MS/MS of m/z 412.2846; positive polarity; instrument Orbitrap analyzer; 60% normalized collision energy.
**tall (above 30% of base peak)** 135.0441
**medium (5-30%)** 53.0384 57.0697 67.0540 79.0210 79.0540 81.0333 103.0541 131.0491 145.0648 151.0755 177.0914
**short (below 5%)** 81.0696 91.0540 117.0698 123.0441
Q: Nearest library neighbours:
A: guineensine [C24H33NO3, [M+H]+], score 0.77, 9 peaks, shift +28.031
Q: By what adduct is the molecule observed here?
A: [M+H]+
Q: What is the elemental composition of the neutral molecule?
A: C26H37NO3
Q: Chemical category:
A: Organoheterocyclic compounds > Benzodioxoles
Q: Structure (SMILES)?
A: C(C)(C)CNC(=O)C=CC=CCCCCCCCCC=Cc1ccc2c(c1)OCO2
Q: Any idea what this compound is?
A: Brachystamide b
